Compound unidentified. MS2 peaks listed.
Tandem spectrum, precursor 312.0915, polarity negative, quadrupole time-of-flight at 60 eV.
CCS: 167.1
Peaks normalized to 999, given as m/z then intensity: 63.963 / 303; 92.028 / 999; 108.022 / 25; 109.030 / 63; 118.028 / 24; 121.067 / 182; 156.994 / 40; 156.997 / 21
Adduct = [M-H]-
Formula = C14H19NO5S
Smiles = CCOc1cccc(S(=O)(=O)N(CC)C2(C(=O)O)CC2)c1
